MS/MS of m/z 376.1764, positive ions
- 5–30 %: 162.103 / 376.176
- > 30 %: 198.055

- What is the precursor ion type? [M+H]+
- From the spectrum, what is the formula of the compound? C21H21N5O2
- How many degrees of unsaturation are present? 14
- Substructure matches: amide; benzene ring; pyridine; piperidine; pyrimidine
- In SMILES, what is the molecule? Nc1nccc(C2CCCN(C(=O)c3ccc(Oc4cccnc4)cc3)C2)n1
- Instrument: Orbitrap ID-X
- CE: NCE 30%
